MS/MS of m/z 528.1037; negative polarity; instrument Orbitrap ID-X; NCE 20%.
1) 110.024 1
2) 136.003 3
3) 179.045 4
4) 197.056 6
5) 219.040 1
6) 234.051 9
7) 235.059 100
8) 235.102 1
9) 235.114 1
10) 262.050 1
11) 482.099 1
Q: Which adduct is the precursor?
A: [M+HCOO]-
Q: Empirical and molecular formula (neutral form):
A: C24H19F2N3O4S
Q: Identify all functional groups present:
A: lactam; thioether; benzene ring; pyridine; morpholine; aryl fluoride
Q: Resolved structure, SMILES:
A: O=C1c2c(O)c(=O)ccn2N(C2c3ccccc3SCc3c2ccc(F)c3F)C2COCCN12
Q: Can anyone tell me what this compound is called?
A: Baloxavir
